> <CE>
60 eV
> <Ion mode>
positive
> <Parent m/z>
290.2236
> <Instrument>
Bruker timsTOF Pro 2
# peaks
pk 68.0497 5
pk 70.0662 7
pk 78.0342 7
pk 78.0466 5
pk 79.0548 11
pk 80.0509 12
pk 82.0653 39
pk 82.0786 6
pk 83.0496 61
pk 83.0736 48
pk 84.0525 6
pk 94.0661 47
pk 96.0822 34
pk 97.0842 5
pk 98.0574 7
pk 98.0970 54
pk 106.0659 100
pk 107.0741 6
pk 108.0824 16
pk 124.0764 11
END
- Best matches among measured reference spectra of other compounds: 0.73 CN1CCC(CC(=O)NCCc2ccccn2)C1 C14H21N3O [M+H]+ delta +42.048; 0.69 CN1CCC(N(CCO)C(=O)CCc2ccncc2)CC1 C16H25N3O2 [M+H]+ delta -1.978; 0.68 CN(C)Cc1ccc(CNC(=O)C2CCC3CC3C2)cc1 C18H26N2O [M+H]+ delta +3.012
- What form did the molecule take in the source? [M+H]+
- Write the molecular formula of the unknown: C17H27N3O
- Which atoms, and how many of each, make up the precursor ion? C17H28N3O+
- Inferred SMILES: CCCN(CCc1ccccn1)C(=O)C1CN(C)CC1C
